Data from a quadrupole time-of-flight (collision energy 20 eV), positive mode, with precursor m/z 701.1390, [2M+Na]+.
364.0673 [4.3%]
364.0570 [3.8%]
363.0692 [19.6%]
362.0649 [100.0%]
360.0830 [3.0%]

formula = C13H16F3NO4S
rdbe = 5
